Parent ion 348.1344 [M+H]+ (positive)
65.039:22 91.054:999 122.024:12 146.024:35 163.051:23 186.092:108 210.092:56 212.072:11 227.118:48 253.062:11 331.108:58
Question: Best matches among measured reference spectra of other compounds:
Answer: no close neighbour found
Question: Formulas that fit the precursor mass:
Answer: C20H17N3O3 (+0.4 ppm), C11H26ClN3O5S (-3.0 ppm), C19H22ClNO3 (-4.9 ppm), C12H28Cl2N3O2P (-7.2 ppm), C11H24F2N3O3PS (+7.8 ppm); 74 CHNOPSFCl formulas within 10 ppm
Question: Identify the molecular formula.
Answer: C20H17N3O3
Question: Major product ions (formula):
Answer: 331.108 C20H15N2O3+; 186.092 C12H12NO+; 91.054 C7H7+
Question: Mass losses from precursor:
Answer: H3N (ammonia) to 331.108
Question: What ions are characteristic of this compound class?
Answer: 91.054 = benzyl/tropylium
Question: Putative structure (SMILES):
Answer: NC(=O)c1ccccc1NC(=O)c1ccc(OCc2ccccc2)nc1
Question: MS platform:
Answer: Bruker timsTOF Pro 2
Question: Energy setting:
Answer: 20/40/60 eV combined
Question: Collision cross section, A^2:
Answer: 187.5
